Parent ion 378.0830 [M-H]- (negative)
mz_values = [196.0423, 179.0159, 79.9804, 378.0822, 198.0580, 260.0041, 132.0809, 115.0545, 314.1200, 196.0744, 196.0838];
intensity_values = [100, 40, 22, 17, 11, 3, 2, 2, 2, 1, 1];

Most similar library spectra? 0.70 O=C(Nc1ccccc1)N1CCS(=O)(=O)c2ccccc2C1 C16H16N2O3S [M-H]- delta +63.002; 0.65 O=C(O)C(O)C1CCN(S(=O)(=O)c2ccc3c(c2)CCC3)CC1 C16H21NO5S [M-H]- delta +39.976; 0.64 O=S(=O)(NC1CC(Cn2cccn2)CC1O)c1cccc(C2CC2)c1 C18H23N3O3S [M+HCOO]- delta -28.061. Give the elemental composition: C18H21NO4S2. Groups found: sulfone; sulfonamide; benzene ring. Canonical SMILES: Cc1ccc(CCS(=O)(=O)NC2CS(=O)(=O)Cc3ccccc32)cc1. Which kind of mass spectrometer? Orbitrap ID-X. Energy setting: NCE 20.
